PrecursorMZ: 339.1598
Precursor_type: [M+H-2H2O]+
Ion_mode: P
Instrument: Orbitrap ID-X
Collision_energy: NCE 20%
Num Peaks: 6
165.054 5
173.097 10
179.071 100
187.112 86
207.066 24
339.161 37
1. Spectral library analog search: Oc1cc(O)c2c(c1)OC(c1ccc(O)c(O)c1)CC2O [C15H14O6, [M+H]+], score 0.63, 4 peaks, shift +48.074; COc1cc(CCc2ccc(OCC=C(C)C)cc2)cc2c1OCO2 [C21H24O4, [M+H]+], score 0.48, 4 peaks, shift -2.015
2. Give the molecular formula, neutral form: C21H26O6
3. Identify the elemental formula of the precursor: C21H23O4+
4. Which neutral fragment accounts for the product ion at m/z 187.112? C8H8O3
5. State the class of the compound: Phenylpropanoids and polyketides > Stilbenes
6. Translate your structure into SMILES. COc1cc(CCc2ccc(OCC(O)C(C)(C)O)cc2)cc2c1OCO2
